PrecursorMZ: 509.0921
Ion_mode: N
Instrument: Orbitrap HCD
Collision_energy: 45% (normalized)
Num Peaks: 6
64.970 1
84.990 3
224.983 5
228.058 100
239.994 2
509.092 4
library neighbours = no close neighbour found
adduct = [M-H]-
formula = C24H22ClF3N2O3S
precursor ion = C24H21ClF3N2O3S-
smiles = O=S(=O)(NCCCN1c2ccccc2CCc2ccc(Cl)cc21)c1ccc(OC(F)(F)F)cc1
name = RTC-5
